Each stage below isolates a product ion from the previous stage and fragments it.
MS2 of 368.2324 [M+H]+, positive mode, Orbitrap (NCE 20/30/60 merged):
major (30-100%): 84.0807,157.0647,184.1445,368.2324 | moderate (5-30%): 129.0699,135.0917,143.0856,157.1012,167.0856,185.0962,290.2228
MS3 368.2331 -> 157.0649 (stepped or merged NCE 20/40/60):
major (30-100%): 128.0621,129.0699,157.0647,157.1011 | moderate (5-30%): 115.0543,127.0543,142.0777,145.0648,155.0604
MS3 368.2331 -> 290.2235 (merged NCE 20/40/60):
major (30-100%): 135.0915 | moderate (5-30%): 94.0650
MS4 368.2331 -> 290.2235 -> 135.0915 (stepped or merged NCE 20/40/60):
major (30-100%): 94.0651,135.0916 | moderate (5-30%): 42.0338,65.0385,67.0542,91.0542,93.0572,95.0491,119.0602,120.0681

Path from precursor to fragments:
C22H30N3O2+ -(C11H21N3O)-> C11H9O+
1. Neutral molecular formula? C22H29N3O2
2. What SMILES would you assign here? O=C(C1CC12CCCc1ccccc12)N1CCCC(N2CCNCC2=O)C1
